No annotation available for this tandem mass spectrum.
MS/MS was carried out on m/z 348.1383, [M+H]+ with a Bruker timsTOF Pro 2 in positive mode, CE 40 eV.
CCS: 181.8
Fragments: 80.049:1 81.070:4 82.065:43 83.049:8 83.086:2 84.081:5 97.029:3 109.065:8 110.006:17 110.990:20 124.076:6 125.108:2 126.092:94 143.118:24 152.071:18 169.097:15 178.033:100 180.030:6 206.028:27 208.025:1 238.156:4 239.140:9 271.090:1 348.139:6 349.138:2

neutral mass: 347.1304
precursor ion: C17H22N3O3S+
fragments: 178.033 C9H8NOS+, 126.092 C7H12NO+, 82.065 C5H8N+
diagnostic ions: 84.081 = tetrahydropyridinium (piperidine type)
formula: C17H21N3O3S
rdbe: 9
groups: amide, piperidine, thiophene
smiles: Cc1oc(-c2ccsc2)nc1CC(=O)N1CCC(CC(N)=O)CC1
